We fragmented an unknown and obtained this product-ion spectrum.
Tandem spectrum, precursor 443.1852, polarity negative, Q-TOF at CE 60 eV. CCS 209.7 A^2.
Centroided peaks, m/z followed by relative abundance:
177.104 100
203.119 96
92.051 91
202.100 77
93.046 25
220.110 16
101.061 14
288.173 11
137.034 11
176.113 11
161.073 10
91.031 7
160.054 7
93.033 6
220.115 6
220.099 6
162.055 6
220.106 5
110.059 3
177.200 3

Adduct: [M+Cl]-
Formula: C23H28N4O3
Smiles: CC(C)(C)C(=O)Nc1ccncc1C(=O)N1CCC(C(=O)Nc2ccccc2)CC1
